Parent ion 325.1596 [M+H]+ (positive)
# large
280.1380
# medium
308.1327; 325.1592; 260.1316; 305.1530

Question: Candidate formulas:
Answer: C24H20O (+2.8 ppm), C8H20F4N6O3 (-3.0 ppm), C14H18F2N6O (+4.0 ppm), C13H26ClFN4S (-8.5 ppm), C9H21FN8O2S (+9.6 ppm); 37 CHNOPSFCl formulas within 10 ppm
Question: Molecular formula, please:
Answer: C14H18F2N6O
Question: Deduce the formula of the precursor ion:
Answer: C14H19F2N6O+
Question: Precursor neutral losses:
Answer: H3N (ammonia) to 308.1327, FH (hydrogen fluoride) to 305.1530, CH3NO (formamide (or NH3 + CO)) to 280.1380
Question: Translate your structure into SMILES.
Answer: Cc1cc(C(F)F)n(-c2cc(NC(C(N)=O)C(C)C)ncn2)n1
Question: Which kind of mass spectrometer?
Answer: Bruker timsTOF Pro 2
Question: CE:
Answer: 20 eV
Question: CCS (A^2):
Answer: 177.8
